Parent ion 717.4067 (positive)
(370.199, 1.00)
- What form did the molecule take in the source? [2M+Na]+
- Proposed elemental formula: C20H29NO4
- Total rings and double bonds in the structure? 7
- MS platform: Bruker timsTOF Pro 2
- Energy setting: 20/40/60 eV combined
- CCS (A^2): 274.4
